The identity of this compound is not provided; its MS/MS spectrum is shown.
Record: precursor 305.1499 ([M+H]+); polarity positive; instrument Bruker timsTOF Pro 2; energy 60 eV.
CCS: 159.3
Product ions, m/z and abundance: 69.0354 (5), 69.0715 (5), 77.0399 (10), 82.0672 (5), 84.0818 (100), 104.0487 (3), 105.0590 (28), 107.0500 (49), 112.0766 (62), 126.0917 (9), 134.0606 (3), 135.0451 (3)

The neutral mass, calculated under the [M+H]+ assumption, is 305.1499 - 1.0073 = 304.1426 Da.
Of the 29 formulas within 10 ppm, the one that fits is C16H20N2O4 (+1.0 ppm, RDBE 8).
Explained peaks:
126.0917 C7H12NO+, loss of C9H9NO3
112.0766 C6H10NO+, loss of C10H11NO3
107.0500 C7H7O+, loss of C9H14N2O3
105.0590 C7H7N+, loss of C9H14NO4
84.0818 C5H10N+, loss of C11H11NO4; tetrahydropyridinium (piperidine type)
77.0399 C6H5+, loss of C10H16N2O4; phenyl
69.0715 C5H9+, loss of C11H12N2O4
The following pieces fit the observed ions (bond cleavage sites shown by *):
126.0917 *C1CCCN(C(C)=O)C1
107.0500 *C(=O)c1ccc(*)cc1
105.0590 *NCc1ccc(*)cc1
84.0818 *C1CCCN(*)C1
Answer: 4-{[(1-acetylpiperidin-3-yl)formamido]methyl}benzoic acid; C16H20N2O4; CC(=O)N1CCCC(C(=O)NCc2ccc(C(=O)O)cc2)C1
